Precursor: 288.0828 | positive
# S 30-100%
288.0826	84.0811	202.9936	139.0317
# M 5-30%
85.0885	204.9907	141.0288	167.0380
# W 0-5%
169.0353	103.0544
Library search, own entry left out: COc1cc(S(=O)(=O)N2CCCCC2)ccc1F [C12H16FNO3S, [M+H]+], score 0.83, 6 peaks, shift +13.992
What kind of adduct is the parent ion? [M+H]+
Formula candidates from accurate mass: C11H17N3O2S2 (-2.4 ppm), C13H18ClNO2S (+2.9 ppm), C11H14F5NS (-4.1 ppm), C8H18FN3O3S2 (-6.4 ppm), C10H22ClNO2S2 (-8.8 ppm); 44 CHNOPSFCl formulas within 10 ppm
Give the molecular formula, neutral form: C13H18ClNO2S
Which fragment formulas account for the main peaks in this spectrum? 202.9936 C8H8ClO2S+, 139.0317 C8H8Cl+, 84.0811 C5H10N+
Please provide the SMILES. Cc1cc(S(=O)(=O)N2CCCCC2)c(C)cc1Cl
MS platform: Bruker timsTOF Pro 2
Energy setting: 20 eV
CCS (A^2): 159.9
